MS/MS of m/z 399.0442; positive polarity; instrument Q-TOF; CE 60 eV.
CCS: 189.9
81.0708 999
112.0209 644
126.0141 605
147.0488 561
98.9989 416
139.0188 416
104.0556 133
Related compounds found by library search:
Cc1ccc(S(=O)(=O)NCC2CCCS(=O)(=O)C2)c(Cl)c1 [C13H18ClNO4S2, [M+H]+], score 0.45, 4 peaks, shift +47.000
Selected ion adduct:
[M+NH4]+
Which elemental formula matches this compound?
C13H16ClNO6S2
Fragmentation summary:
147.0488 C6H11O2S+; 81.0708 C6H9+
Notes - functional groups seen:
carboxylic acid; sulfone; sulfonamide; benzene ring; aryl chloride
Name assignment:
3-chloro-4-{[(1,1-dioxo-1lambda6-thian-3-yl)methyl]sulfamoyl}benzoic acid
Resolved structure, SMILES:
O=C(O)c1ccc(S(=O)(=O)NCC2CCCS(=O)(=O)C2)c(Cl)c1
